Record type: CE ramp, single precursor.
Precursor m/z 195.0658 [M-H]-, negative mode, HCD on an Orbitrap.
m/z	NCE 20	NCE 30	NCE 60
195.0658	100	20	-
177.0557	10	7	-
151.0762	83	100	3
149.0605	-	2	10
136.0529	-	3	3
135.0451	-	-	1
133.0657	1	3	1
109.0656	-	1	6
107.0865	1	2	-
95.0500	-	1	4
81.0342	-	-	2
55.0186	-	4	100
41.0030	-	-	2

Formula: C10H12O4
Smiles: Cc1c(C)c(C(=O)O)c(O)c(C)c1O
Name: 2,4-dihydroxy-3,5,6-trimethylbenzoic acid
Reported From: Umbelopsis ramanniana, Aspergillus nidulans
